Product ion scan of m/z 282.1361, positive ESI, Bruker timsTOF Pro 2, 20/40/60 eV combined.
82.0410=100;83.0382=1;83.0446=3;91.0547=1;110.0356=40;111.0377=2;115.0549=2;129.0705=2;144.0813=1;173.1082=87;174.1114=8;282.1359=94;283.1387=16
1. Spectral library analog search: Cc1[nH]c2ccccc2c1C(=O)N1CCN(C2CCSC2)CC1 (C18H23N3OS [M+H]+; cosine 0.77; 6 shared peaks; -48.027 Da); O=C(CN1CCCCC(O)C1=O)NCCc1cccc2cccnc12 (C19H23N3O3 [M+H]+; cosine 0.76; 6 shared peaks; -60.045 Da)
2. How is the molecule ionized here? [M+H]+
3. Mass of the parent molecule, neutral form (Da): 281.1277
4. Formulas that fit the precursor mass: C13H20N3O2P (-1.7 ppm), C15H15N5O (+4.1 ppm), C10H21FN3O3P (-5.8 ppm), C10H15F4N5 (+8.8 ppm); 19 CHNOPSFCl formulas within 10 ppm
5. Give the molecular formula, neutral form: C15H15N5O
6. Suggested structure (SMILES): N#CC1CN(C(=O)Cc2nc[nH]n2)CC1c1ccccc1
